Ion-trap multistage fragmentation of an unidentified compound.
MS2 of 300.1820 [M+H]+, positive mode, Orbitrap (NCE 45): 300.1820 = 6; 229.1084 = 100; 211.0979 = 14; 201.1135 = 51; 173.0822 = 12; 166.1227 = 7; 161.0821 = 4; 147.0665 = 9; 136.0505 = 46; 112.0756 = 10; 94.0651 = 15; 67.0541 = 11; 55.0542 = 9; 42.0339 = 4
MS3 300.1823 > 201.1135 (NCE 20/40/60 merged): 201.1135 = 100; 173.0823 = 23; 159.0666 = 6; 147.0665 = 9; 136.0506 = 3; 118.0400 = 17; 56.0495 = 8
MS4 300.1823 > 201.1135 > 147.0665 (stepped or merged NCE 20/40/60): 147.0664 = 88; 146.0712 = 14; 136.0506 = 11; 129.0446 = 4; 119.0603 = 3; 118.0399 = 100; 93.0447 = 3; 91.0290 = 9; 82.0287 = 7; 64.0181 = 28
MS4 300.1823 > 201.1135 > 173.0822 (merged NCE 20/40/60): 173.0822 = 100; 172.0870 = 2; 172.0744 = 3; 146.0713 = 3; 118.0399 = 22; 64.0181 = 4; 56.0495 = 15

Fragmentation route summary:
C16H22N5O+ -(C5H9NO)-> C11H13N4+ -(C4H6)-> C7H7N4+
C16H22N5O+ -(C5H9NO)-> C11H13N4+ -(C2H4)-> C9H9N4+
{"formula": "C16H21N5O", "smiles": "C(NC(=O)C1CCCN(c2ncnc3[nH]ccc23)C1)C1CC1"}
